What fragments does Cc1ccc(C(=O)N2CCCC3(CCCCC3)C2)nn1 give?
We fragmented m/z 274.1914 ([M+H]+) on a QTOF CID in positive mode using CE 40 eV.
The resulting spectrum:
m/z:95.086; int:1000; id:C7H11+
m/z:121.040; int:973; id:C6H5N2O+
m/z:150.067; int:623; id:C7H8N3O+
m/z:81.070; int:581; id:C6H9+
m/z:138.067; int:379; id:C6H8N3O+
m/z:93.045; int:257; id:C5H5N2+
m/z:67.054; int:233; id:C5H7+
m/z:65.039; int:159; id:C5H5+
m/z:274.192; int:146; id:C16H24N3O+
m/z:120.056; int:132; id:C6H6N3+
m/z:79.054; int:130; id:C6H7+
m/z:152.145; int:76; id:C10H18N+
m/z:180.138; int:66; id:C11H18NO+
m/z:93.071; int:65; id:C7H9+
m/z:109.101; int:50; id:C8H13+
m/z:83.086; int:50; id:C6H11+
Collision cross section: 166.9
